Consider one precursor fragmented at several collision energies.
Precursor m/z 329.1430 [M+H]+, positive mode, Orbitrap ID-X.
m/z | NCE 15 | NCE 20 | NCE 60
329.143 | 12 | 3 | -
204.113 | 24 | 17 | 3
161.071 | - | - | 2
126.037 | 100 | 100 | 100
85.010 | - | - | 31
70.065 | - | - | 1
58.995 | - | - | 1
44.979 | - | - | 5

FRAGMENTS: 204.113 C11H14N3O+, 126.037 C6H8NS+
FORMULA: C17H20N4OS
SMILES: Cc1nc(C)c(CN2CCN(c3nc4ccccc4o3)CC2)s1
NAME: 2-{4-[(2,4-dimethyl-1,3-thiazol-5-yl)methyl]piperazin-1-yl}-1,3-benzoxazole
